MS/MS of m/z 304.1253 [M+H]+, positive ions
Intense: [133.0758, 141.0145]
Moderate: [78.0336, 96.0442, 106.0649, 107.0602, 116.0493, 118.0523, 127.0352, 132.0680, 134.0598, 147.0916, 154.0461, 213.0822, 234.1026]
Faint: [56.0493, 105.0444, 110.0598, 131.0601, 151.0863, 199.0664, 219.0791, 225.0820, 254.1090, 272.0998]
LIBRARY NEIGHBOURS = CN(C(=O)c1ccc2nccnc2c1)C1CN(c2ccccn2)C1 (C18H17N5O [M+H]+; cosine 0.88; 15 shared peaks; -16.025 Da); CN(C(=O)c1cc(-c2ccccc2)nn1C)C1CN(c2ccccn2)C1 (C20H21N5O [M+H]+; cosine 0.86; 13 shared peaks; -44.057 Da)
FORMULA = C16H15F2N3O
FRAGMENTS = 154.0461 C8H6F2N+; 141.0145 C7H3F2O+; 133.0758 C8H9N2+; 107.0602 C6H7N2+; 96.0442 C5H6NO+
SMILES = CN(C(=O)c1c(F)cccc1F)C1CN(c2ccccn2)C1
INSTRUMENT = Orbitrap ID-X
COLLISION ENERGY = 60% (normalized)
